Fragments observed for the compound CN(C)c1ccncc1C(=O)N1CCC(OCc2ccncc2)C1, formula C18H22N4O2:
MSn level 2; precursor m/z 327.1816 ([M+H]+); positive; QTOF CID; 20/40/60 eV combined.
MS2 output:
78.0336:3 79.0413:2 80.0495:3 92.0495:6 94.0651:7 106.0526:3 107.0604:3 119.0607:3 121.0763:18 133.0765:9 149.0714:100 151.0861:9 327.1817:63
Ion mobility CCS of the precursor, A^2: 173.2
